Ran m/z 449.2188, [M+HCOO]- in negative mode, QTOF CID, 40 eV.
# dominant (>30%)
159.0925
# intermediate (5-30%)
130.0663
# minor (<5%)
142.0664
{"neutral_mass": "404.2212", "formula": "C24H28N4O2", "fragments": "159.0925 C10H11N2-, 142.0664 C10H8N-, 130.0663 C9H8N-", "smiles": "O=C(NCCc1cc2ccccc2[nH]1)NC1CCCN(C(=O)Cc2ccccc2)C1", "name": "3-[2-(1H-indol-2-yl)ethyl]-1-[1-(2-phenylacetyl)piperidin-3-yl]urea"}
